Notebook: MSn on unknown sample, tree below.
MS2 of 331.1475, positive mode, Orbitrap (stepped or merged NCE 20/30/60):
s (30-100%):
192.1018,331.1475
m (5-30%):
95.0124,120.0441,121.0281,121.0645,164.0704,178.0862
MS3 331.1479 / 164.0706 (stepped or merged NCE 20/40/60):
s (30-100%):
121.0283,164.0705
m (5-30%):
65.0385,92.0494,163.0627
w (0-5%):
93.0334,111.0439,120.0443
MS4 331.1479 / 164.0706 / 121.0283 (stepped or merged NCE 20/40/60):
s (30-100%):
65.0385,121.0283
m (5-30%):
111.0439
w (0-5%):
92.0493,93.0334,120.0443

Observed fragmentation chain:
C18H23N2O2S+, minus C9H13NS gives C9H10NO2+, minus C2H5N gives C7H5O2+
Identify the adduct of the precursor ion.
[M+H]+
Assigned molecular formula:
C18H22N2O2S
Structure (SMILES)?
CCOc1ccccc1C(=O)NCCN1CCc2sccc2C1
